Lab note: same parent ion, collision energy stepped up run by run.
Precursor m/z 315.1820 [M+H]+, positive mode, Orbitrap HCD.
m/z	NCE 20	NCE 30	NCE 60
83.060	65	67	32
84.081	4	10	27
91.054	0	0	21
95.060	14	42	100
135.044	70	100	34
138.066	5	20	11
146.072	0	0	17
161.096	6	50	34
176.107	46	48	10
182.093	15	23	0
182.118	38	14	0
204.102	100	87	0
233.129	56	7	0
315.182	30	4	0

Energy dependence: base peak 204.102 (C12H14NO2+) at low CE -> 95.060 (C5H7N2+) at high CE.
Annotate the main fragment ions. 233.129 C13H17N2O2+, 204.102 C12H14NO2+, 176.107 C11H14NO+, 161.096 C11H13O+, 146.072 C10H10O+, 138.066 C6H8N3O+, 95.060 C5H7N2+, 91.054 C7H7+. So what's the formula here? C17H22N4O2. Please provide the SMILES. COc1cccc(C2CCCN2C(=O)NCc2cnn(C)c2)c1.
